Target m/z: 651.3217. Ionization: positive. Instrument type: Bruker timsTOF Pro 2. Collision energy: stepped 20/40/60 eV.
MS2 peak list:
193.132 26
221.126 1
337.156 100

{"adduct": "[2M+Na]+", "formula": "C15H26N2O3S", "fragments": "193.132 C9H18N2NaO+", "smiles": "CCCNC(=O)C1CCCN(C(=O)C2(O)CCSCC2)C1"}
